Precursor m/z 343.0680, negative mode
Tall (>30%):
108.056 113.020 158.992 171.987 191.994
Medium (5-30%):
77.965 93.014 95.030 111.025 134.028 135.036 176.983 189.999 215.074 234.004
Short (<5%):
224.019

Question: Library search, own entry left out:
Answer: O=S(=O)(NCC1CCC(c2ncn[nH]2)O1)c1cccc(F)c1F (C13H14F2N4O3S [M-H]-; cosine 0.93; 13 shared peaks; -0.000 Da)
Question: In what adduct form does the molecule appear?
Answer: [M-H]-
Question: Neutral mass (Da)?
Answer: 344.0755
Question: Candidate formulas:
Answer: C13H14F2N4O3S (-0.6 ppm), C13H20ClF2O4P (-0.9 ppm), C8H17F4N2O6P (-2.2 ppm), C16H19ClFO3P (+2.4 ppm), C11H18ClFN2O7 (-9.8 ppm); 112 CHNOPSFCl formulas within 10 ppm
Question: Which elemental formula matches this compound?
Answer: C13H14F2N4O3S
Question: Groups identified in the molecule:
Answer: sulfonamide; benzene ring; aryl fluoride
Question: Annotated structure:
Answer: O=S(=O)(NCC1CCC(c2ncn[nH]2)O1)c1ccc(F)cc1F
Question: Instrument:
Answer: Bruker timsTOF Pro 2
Question: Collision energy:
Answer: 40 eV
Question: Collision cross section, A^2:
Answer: 169.6
